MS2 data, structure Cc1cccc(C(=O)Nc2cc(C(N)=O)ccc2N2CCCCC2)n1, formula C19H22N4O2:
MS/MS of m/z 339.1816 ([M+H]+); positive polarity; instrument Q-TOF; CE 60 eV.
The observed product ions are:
(65.0397, 7) (77.0396, 10) (79.0551, 7) (92.0500, 100) (94.0657, 11) (106.0655, 8) (107.0687, 4) (119.0605, 6) (122.0605, 11) (130.0659, 5) (145.0765, 4) (162.0667, 9) (171.0923, 6) (173.1080, 9) (190.0617, 3) (210.1035, 4) (214.0981, 12) (265.1094, 3)
Collision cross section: 184.4
